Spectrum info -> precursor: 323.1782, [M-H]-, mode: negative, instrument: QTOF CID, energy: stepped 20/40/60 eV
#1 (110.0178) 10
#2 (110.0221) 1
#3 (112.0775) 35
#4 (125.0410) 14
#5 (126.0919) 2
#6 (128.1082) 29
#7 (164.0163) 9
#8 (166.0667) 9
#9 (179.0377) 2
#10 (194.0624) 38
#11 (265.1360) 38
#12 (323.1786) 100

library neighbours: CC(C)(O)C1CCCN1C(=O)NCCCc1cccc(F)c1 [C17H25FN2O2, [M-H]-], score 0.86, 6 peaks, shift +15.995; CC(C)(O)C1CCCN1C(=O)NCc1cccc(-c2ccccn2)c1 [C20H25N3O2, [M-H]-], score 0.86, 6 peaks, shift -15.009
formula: C17H25FN2O3
fragments: 265.1360 C14H18FN2O2-, 194.0624 C10H9FNO2-, 112.0775 C6H10NO-
groups: alcohol, methoxy, urea, benzene ring, pyrrolidine, aryl fluoride
smiles: C1(C(C)(C)O)CCCN1C(=O)NC(C)c1ccc(F)c(OC)c1
